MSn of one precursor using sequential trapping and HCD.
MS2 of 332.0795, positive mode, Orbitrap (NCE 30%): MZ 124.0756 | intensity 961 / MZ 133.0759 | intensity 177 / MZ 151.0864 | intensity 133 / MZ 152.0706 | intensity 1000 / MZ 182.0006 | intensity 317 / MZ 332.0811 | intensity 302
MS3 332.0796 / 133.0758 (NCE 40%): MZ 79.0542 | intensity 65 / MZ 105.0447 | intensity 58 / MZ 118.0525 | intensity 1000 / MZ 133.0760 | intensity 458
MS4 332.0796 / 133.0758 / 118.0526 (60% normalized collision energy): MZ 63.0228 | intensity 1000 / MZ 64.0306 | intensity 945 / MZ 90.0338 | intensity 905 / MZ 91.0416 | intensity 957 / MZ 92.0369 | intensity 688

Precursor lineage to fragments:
C16H15ClN3O3+, minus C8H6ClNO3 gives C8H9N2+, minus CH3 gives C7H6N2+
ADDUCT	[M+H]+
FORMULA	C16H14ClN3O3
SMILES	CCc1ccc(C(=O)NN=Cc2cc3c(cc2Cl)OCO3)nc1
